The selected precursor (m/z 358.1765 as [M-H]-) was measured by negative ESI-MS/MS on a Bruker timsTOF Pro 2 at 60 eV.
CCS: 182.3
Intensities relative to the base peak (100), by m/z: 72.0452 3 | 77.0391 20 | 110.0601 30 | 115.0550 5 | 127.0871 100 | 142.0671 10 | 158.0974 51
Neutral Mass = 359.1845
Formula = C19H25N3O4
Smiles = NC(=O)C1CCC(NC(=O)N2CCC(c3ccccc3C(=O)O)CC2)C1
Name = rac-2-(1-{[(1R,3S)-3-carbamoylcyclopentyl]carbamoyl}piperidin-4-yl)benzoic acid
